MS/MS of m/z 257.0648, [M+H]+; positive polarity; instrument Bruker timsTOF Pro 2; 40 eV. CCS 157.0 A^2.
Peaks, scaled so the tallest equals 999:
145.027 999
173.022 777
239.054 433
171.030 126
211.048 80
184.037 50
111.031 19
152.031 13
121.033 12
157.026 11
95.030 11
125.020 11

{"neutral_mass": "256.0572", "precursor_ion": "C10H8F3N4O+", "fragments": "239.054 C10H6F3N4+, 173.022 C8H4F3O+, 145.027 C7H4F3+", "neutral_losses": "H2O (water) to 239.054", "formula": "C10H7F3N4O", "rdbe": "8", "groups": "amide; benzene ring; trifluoromethyl", "smiles": "N(C(=O)c1cccc(C(F)(F)F)c1)c1nnc[nH]1"}
